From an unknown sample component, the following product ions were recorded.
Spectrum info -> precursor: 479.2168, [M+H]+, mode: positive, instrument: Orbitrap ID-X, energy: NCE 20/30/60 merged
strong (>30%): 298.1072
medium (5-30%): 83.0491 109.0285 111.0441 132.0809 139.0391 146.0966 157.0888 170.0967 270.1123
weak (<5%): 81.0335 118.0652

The [M+H]+ assignment implies a neutral mass of 479.2168 - 1.0073 = 478.2095 Da.
124 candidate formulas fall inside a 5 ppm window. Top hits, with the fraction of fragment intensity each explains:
C22H31ClN6O4 0.0 ppm, 100%
C21H31N6O5P +0.4 ppm, 100%
C27H30N2O6 -1.8 ppm, 100%
Result: C27H30N2O6 (-1.8 ppm, RDBE 14). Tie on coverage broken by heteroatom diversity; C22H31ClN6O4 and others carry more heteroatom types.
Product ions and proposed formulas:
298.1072 C17H16NO4+, loss of C10H15NO2
270.1123 C16H16NO3+, loss of C11H15NO3
170.0967 C12H12N+, loss of C15H19NO6
157.0888 C11H11N+, loss of C16H20NO6
146.0966 C10H12N+, loss of C17H19NO6
139.0391 C7H7O3+, loss of C20H24N2O3
132.0809 C9H10N+, loss of C18H21NO6
111.0441 C6H7O2+, loss of C21H24N2O4
109.0285 C6H5O2+, loss of C21H26N2O4
Likely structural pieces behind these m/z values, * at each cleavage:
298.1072 *C(=O)COc1coc(CN2c3ccccc3CC2C)cc1=O
270.1123 *COc1coc(CN2c3ccccc3CC2C)cc1=O
146.0966 *CN1c2ccccc2CC1C
139.0391 *COc1coc(C*)cc1=O
The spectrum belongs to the C27H30N2O6 compound c1ccc2c(c1)CC(C)N2Cc1cc(=O)c(OCC(=O)NCCc2ccc(OC)c(OC)c2)co1.
